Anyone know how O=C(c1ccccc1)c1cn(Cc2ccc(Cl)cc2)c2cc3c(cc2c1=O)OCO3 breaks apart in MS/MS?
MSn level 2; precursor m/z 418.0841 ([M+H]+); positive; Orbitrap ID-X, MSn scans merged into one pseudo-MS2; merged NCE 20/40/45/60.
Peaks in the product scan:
strong (>30%): 125.0149 [C7H6Cl+] 418.0837 [C24H17ClNO4+]
medium (5-30%): 63.0228 72.9838 89.0384 [C7H5+] 90.0463 [C7H6+] 98.9994 105.0331 [C7H5O+]
weak (<5%): 51.0228 65.0384 74.9995
